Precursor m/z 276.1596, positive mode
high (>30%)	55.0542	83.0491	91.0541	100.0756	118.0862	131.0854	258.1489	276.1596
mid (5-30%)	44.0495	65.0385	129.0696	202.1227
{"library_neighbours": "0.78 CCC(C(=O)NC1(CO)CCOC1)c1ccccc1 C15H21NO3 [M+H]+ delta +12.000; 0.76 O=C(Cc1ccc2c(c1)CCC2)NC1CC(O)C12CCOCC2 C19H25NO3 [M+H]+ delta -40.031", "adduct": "[M+H]+", "neutral_mass": "275.1521", "formula": "C16H21NO3", "precursor_ion": "C16H22NO3+", "fragments": "258.1489 C16H20NO2+; 131.0854 C10H11+; 100.0756 C5H10NO+; 91.0541 C7H7+; 55.0542 C4H7+", "neutral_losses": "H2O (water) to 258.1489", "smiles": "CC(NC(=O)C1CCc2ccccc2C1)C(C)C(=O)O", "name": "2-methyl-3-[(1,2,3,4-tetrahydronaphthalen-2-yl)formamido]butanoic acid", "instrument": "Orbitrap ID-X, MSn scans merged into one pseudo-MS2", "collision_energy": "stepped or merged NCE 15/20/40/60"}
